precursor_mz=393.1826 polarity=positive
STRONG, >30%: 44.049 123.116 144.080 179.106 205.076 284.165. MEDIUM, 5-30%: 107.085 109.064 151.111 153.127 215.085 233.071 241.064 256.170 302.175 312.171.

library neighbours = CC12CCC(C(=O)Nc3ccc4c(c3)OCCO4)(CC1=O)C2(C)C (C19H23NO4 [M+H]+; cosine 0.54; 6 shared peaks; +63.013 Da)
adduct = [M+H]+
neutral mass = 392.1770
formula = C20H28N2O4S
smiles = Cc1ccc(S(=O)(=O)N(C)C)cc1NC(=O)C12CCC(C)(C(=O)C1)C2(C)C
instrument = Orbitrap ID-X
collision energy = 45% (normalized)
